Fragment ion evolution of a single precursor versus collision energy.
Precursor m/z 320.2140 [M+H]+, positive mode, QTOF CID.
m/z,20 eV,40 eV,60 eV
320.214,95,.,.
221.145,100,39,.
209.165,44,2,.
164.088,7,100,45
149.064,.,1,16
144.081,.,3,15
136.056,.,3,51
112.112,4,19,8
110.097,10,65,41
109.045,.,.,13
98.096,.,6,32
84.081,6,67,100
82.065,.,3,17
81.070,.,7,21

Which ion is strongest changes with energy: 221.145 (C13H18FN2+) at the low end, 84.081 (C5H10N+) at the high end.
Fragments	221.145 C13H18FN2+; 209.165 C12H21N2O+; 164.088 C10H11FN+; 149.064 C9H8FN+; 136.056 C8H7FN+; 112.112 C7H14N+; 110.097 C7H12N+; 109.045 C7H6F+
Formula	C18H26FN3O
Smiles	CC(C(=O)N1CCCC1)N1CCC(Nc2ccccc2F)CC1
Name	2-{4-[(2-fluorophenyl)amino]piperidin-1-yl}-1-(pyrrolidin-1-yl)propan-1-one
